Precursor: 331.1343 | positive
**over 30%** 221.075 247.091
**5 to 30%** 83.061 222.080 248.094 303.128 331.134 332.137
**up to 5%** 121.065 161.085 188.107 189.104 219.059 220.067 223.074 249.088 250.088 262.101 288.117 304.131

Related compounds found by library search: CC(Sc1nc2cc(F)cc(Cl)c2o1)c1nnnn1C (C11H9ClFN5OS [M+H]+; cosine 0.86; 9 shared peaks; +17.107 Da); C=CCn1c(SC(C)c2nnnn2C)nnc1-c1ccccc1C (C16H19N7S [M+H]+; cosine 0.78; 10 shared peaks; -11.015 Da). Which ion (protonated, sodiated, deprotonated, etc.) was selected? [M+H]+. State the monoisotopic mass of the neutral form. 330.1263. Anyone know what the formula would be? C15H18N6OS. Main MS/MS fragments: 247.091 C13H15N2OS+; 221.075 C11H13N2OS+. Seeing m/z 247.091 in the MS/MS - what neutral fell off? C2H4N4. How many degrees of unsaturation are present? 10. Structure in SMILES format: COc1ccc(-n2ccnc2SC(C)c2nnnn2C)c(C)c1. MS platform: Bruker timsTOF Pro 2. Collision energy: 20 eV. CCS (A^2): 177.8.
